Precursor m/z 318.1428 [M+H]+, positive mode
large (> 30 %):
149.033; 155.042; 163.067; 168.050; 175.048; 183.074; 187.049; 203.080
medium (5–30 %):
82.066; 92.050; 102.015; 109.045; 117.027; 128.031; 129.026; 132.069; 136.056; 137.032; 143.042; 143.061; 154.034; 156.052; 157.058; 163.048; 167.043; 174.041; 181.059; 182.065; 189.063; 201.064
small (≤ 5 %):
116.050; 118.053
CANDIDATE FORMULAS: C7H18F3N9S (-0.9 ppm), C14H18F3N3O2 (+1.3 ppm), C10H20N7O3P (-3.2 ppm); 38 CHNOPSFCl formulas within 10 ppm
FORMULA: C14H18F3N3O2
FRAGMENTS: 203.080 C9H10F3N2+; 187.049 C8H6F3N2+; 182.065 C9H8F2N2+; 175.048 C7H6F3N2+; 168.050 C8H6F2N2+; 163.067 C9H8FN2+; 163.048 C6H6F3N2+; 149.033 C5H4F3N2+
GROUPS: carbamate; piperidine; imidazole; trifluoromethyl
SMILES: O=C(OCC1CC1)N1CCC(c2ncc(C(F)(F)F)[nH]2)CC1
NAME: cyclopropylmethyl 4-[5-(trifluoromethyl)-1H-imidazol-2-yl]piperidine-1-carboxylate
INSTRUMENT: Bruker timsTOF Pro 2
COLLISION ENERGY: 60 eV
CCS: 169.0
